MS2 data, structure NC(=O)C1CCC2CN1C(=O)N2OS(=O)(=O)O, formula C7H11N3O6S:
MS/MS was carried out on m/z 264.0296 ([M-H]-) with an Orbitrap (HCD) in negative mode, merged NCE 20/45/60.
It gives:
41.998,2|79.957,47|95.952,62|96.960,13|264.029,100
